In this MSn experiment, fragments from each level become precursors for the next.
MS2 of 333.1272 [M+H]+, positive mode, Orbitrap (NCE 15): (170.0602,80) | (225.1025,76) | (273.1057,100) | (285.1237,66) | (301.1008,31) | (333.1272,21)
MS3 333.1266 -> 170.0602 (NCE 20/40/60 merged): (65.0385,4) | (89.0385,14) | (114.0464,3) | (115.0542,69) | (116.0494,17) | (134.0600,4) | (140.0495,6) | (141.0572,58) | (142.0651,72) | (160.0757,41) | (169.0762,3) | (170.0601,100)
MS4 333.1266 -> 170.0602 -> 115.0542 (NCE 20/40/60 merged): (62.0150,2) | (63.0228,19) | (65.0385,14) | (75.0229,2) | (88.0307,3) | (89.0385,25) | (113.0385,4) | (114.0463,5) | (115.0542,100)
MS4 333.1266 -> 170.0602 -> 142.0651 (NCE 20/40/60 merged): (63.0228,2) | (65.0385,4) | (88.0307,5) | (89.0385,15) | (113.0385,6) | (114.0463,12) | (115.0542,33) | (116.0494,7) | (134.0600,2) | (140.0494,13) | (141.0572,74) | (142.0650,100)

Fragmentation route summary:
C17H21N2O3S+ -(C6H13NO2S)-> C11H8NO+ -(C2HNO)-> C9H7+
C17H21N2O3S+ -(C6H13NO2S)-> C11H8NO+ -(CO)-> C10H8N+
Formula: C17H20N2O3S
Class: Organic acids and derivatives > Carboxylic acids and derivatives > Amino acids, peptides, and analogues
Smiles: COC(=O)C(CCSC)NC(=O)c1cccc(-n2cccc2)c1
